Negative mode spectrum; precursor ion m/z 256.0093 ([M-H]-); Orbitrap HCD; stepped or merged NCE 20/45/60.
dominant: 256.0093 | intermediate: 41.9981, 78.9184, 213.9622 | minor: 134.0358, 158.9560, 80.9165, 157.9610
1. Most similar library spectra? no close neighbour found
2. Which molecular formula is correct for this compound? C9H12BrN3O
3. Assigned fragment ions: 213.9622 C6H5BrN3O-, 158.9560 C4H4BrN2-, 134.0358 C6H4N3O-, 78.9184 Br-, 41.9981 CNO-
4. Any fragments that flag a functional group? 78.9184 = bromide; 41.9981 = cyanate
5. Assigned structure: Cc1[nH]nc(C(=O)N2CC(C)C2)c1Br
